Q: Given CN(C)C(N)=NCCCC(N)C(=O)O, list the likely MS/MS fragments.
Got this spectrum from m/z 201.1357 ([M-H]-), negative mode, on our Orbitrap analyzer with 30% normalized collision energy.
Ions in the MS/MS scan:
mid (5–30 %): [86.0719, 110.0724, 112.0876, 139.1124, 201.1346]
high (> 30 %): [41.0141, 114.0556, 156.0773]
